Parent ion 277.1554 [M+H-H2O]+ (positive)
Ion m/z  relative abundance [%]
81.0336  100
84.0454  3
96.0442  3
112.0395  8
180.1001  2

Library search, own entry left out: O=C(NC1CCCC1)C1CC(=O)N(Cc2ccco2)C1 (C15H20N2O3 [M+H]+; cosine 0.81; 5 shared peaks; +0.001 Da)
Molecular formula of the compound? C15H22N2O4
Which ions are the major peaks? 112.0395 C5H6NO2+, 81.0336 C5H5O+
What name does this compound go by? 1-[(furan-2-yl)methyl]-N-(2-hydroxy-2-methylbutyl)-5-oxopyrrolidine-3-carboxamide
Assigned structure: CCC(C)(O)CNC(=O)C1CC(=O)N(Cc2ccco2)C1
MS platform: Bruker timsTOF Pro 2
Energy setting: 40 eV
Collision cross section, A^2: 160.1
